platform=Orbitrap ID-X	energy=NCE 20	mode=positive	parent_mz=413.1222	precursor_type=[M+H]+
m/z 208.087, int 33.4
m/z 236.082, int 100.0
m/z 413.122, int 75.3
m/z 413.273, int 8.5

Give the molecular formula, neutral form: C21H15F3N4O2
Which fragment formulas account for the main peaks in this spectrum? 236.082 C14H10N3O+, 208.087 C13H10N3+
Propose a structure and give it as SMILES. O=C(Cn1c(-c2ccccn2)nc2ccccc21)Nc1ccc(OC(F)(F)F)cc1
